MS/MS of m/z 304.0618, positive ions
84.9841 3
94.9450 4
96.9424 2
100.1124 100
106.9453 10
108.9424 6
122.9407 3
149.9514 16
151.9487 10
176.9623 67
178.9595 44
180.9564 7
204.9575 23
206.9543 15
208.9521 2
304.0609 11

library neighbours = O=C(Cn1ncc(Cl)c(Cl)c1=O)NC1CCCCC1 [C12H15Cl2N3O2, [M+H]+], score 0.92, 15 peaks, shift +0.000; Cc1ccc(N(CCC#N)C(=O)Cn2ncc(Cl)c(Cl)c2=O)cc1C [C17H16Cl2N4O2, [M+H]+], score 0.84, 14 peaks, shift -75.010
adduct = [M+H]+
candidate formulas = C6H12F3N7S2 (-0.8 ppm), C12H15Cl2N3O2 (+1.3 ppm), C10H13F4NO3S (-2.3 ppm), C11H11F6NS (+9.5 ppm); 57 CHNOPSFCl formulas within 10 ppm
formula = C12H15Cl2N3O2
fragments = 204.9575 C6H3Cl2N2O2+, 176.9623 C5H3Cl2N2O+, 100.1124 C6H14N+
name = 2-[2-(azepan-1-yl)-2-oxoethyl]-4,5-dichloro-2,3-dihydropyridazin-3-one
smiles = O=C(Cn1ncc(Cl)c(Cl)c1=O)N1CCCCCC1
instrument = Bruker timsTOF Pro 2
collision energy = stepped 20/40/60 eV
ccs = 162.4
